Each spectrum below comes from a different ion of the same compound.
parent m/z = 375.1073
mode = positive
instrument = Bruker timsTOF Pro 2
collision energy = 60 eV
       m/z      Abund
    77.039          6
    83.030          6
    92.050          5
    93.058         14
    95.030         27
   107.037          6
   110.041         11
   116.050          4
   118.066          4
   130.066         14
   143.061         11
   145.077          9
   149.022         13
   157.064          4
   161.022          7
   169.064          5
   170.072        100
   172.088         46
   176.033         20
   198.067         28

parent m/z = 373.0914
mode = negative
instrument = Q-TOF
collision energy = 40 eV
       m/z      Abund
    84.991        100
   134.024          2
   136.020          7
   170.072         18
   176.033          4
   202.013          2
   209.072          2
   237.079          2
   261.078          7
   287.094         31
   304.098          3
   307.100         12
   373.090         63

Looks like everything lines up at 374.1000 from 375.1073 as [M+H]+; 374.0987 from 373.0914 as [M-H]- neutral.
FORMULA	C18H13F3N4O2
FRAGMENTS	from the [M+H]+ precursor, 176.033 C7H5F3NO+; 161.022 C7H4F3O+
NAME	4-[(pyrimidin-2-yl)amino]-N-[3-(trifluoromethoxy)phenyl]benzamide
SMILES	O=C(Nc1cccc(OC(F)(F)F)c1)c1ccc(Nc2ncccn2)cc1
